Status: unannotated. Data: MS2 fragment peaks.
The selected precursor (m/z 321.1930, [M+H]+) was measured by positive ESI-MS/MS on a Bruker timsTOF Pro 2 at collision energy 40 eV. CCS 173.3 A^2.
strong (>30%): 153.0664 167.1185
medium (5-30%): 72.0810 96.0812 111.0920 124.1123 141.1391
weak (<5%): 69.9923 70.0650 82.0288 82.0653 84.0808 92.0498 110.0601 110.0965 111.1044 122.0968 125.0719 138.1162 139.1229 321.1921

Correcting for [M+H]+, the parent compound comes out at 321.1930 - 1.0073 = 320.1857 Da.
Of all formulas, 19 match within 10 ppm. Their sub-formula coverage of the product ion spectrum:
C9H24N10OS +0.6 ppm, 98%
C16H24N4O3 +2.8 ppm, 98%
C10H25N8O2P +6.0 ppm, 100%
C9H21FN10O2 +7.6 ppm, 99%
Fragment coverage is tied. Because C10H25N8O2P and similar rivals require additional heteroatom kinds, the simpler C16H24N4O3 is chosen (+2.8 ppm; RDBE 7).
Key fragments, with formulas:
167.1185 C9H15N2O+, loss of C7H10N2O2
153.0664 C7H9N2O2+, loss of C9H16N2O
141.1391 C8H17N2+, loss of C8H8N2O3
124.1123 C8H14N+, loss of C8H11N3O3
111.0920 C6H11N2+, loss of C10H14N2O3
Note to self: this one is CC(C)c1cc(NC(=O)C(=O)N2CC3CCCN3CC2C)no1, C16H24N4O3.
